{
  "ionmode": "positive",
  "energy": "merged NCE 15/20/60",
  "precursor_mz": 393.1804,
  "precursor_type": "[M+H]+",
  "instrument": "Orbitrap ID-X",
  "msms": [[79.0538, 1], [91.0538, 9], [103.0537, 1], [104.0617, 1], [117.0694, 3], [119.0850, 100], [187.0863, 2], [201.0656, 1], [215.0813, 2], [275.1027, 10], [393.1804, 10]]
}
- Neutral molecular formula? C23H24N2O4
- Can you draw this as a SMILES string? CCOC(=O)c1nn(-c2ccccc2C)c(=O)cc1OCc1cc(C)ccc1C
